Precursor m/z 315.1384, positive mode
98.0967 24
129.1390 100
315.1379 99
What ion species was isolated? [M+H]+. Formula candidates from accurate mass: C13H20FN4O2P (+1.1 ppm), C14H22N2O4S (+3.5 ppm), C12H24FO6P (+5.3 ppm), C9H23ClN6O2S (+6.2 ppm); 48 CHNOPSFCl formulas within 10 ppm. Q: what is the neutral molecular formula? C14H22N2O4S. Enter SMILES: COc1cccc(O)c1S(=O)(=O)N(C)CCN1CCCC1. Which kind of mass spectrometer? Bruker timsTOF Pro 2. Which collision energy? 20 eV. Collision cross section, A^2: 167.2.
